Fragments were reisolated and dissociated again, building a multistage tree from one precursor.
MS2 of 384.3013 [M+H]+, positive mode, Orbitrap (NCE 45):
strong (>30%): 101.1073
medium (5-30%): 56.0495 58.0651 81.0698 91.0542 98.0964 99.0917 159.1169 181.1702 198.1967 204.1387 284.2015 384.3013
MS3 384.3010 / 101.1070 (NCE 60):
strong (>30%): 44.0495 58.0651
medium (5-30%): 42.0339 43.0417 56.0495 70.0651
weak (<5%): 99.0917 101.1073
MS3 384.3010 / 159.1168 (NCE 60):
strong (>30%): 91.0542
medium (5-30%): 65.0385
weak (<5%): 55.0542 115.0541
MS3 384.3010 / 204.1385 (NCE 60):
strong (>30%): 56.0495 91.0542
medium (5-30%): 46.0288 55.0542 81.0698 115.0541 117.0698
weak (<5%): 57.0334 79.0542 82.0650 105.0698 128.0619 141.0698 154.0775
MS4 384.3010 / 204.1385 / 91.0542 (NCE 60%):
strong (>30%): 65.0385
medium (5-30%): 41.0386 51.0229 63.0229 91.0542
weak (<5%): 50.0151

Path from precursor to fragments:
C24H38N3O+, minus C19H25NO gives C5H13N2+
C24H38N3O+, minus C12H23N3O gives C12H15+
C24H38N3O+, minus C11H20N2 gives C13H18NO+, minus C6H11NO gives C7H7+
Identify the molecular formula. C24H37N3O. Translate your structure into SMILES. CN1CCN(C2CCC(NC(=O)C3CCC(c4ccccc4)CC3)CC2)CC1.
